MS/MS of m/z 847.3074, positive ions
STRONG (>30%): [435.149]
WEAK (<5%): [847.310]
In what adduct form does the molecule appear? [2M+Na]+. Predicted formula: C23H22F2N2O3. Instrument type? Bruker timsTOF Pro 2. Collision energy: 20 eV. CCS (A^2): 270.1.
